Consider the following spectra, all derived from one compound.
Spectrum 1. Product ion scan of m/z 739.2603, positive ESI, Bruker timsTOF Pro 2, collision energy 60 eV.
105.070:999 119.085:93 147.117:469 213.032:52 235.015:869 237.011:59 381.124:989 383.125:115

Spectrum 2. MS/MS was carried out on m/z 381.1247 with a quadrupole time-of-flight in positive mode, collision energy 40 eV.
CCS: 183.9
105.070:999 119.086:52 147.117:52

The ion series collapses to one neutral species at 358.1355 from 739.2603 as [2M+Na]+; 358.1355 from 381.1247 as [M+Na]+.
Q: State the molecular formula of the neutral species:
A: C19H22N2O3S
Q: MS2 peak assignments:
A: from the [2M+Na]+ precursor, 381.124 C19H22N2NaO3S+, 235.015 C8H8N2NaO3S+, 213.032 C8H9N2O3S+, 147.117 C11H15+, 105.070 C8H9+
Q: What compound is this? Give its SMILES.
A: Cc1ccccc1C(NS(=O)(=O)Cc1noc2ccccc12)C(C)C
